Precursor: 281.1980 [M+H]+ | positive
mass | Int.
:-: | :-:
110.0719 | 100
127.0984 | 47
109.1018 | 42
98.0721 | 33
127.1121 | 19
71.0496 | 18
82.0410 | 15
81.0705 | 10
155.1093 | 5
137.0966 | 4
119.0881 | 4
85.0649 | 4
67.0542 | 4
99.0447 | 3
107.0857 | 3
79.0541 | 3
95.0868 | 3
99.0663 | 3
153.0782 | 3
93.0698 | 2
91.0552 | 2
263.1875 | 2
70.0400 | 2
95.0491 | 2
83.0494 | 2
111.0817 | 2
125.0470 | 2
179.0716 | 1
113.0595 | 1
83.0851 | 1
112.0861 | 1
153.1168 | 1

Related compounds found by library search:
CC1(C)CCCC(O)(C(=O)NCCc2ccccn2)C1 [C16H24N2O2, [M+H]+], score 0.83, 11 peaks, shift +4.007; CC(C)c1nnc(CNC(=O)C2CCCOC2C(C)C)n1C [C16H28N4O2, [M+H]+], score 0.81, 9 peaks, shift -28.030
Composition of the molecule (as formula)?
C14H24N4O2
State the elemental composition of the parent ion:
C14H25N4O2+
Main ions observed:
127.0984 C5H11N4+, 110.0719 C5H8N3+, 109.1018 C8H13+
Resolved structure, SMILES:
CCn1ncnc1CNC(=O)C1CCCOC1C(C)C
MS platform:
Bruker timsTOF Pro 2
Collision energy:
40 eV
Collision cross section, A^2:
169.2
